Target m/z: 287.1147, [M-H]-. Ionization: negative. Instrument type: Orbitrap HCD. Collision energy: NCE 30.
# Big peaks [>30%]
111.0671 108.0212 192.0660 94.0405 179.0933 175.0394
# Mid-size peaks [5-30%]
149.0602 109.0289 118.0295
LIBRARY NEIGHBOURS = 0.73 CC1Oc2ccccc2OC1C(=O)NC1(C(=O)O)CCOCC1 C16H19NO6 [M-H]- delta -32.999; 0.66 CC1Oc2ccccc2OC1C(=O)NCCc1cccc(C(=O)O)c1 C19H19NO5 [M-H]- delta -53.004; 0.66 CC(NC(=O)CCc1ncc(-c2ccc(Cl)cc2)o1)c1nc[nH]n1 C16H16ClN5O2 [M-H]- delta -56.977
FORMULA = C14H16N4O3
GROUPS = amide, benzene ring
SMILES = CC1Oc2ccccc2OC1C(=O)NC(C)c1ncn[nH]1
